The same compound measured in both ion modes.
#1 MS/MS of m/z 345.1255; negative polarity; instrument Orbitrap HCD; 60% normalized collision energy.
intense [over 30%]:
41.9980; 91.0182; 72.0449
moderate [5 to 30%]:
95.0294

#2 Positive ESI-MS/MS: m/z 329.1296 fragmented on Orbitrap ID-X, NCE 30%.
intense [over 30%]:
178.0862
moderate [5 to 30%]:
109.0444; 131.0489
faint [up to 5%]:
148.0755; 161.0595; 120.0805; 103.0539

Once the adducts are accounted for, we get 346.1328 from 345.1255 as [M-H]-; 346.1329 from 329.1296 as [M+H-H2O]+.
1. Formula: C18H19FN2O4
2. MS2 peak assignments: from the [M+H-H2O]+ precursor, 178.0862 C10H12NO2+, 131.0489 C9H7O+, 109.0444 C7H6F+
3. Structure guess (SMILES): C(NC(=O)NCc1ccc(F)cc1)C(C)(O)c1ccc2c(c1)OCO2
